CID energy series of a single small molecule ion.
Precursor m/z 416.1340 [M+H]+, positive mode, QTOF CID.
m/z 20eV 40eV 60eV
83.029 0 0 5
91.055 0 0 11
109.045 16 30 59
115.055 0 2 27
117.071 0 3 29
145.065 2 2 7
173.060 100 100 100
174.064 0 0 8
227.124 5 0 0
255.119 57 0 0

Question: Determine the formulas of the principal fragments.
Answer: 115.055 C9H7+; 109.045 C7H6F+; 91.055 C7H7+
Question: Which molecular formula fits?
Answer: C22H22FNO4S
Question: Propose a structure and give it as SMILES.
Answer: Cc1ccc2oc(C(=O)N(Cc3cccc(F)c3)C3CCS(=O)(=O)C3)c(C)c2c1
